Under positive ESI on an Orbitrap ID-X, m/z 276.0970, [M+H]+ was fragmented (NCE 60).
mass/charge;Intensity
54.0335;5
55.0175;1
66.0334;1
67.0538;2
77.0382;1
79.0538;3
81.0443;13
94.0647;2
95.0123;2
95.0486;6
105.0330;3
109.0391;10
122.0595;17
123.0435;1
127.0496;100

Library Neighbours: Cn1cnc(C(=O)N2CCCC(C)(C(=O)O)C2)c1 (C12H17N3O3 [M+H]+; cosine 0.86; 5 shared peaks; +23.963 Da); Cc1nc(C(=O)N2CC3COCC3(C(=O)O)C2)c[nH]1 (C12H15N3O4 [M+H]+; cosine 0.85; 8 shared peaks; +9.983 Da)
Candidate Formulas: C14H14FN3S (+1.7 ppm), C11H15F2N3OS (-2.4 ppm), C13H13N3O4 (-3.2 ppm), C12H16F2NO2P (+3.8 ppm); 12 CHNOPSFCl formulas within 5 ppm
Formula: C13H13N3O4
Rdbe: 9
Smiles: Cc1ncc(C(=O)N2CCc3occc3C2C(=O)O)[nH]1
Name: 5-(2-methyl-1H-imidazole-4-carbonyl)-4H,5H,6H,7H-furo[3,2-c]pyridine-4-carboxylic acid
